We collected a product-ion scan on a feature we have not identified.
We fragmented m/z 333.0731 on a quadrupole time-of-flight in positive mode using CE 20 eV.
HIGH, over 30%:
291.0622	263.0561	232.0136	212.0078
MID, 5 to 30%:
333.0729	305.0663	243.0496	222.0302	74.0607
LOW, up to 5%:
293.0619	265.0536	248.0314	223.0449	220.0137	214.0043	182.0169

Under [M+H]+, neutral M equals 333.0731 - 1.0073 = 332.0658 Da.
Formula: C13H12ClF3N4O, +2.0 ppm, RDBE 8 (one of 93 candidates at 10 ppm).
With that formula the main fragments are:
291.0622 C11H11ClF3N4+, loss of ketene (C2H2O)
74.0607 C3H8NO+, loss of C10H5ClF3N3
Taken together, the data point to CC(=O)N(C)Cc1cn(-c2ccc(Cl)cc2C(F)(F)F)nn1 (C13H12ClF3N4O).
